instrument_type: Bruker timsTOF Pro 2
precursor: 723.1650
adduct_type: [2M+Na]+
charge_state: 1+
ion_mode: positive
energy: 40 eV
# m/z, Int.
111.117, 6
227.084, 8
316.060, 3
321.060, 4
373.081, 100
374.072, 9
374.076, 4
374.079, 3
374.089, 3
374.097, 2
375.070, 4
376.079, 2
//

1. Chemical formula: C15H18N4O2S2
2. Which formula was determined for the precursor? C30H36N8NaO4S4+
3. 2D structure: N1(C(=O)NC)CCN(C(=O)Cc2csc(-c3ccsc3)n2)CC1
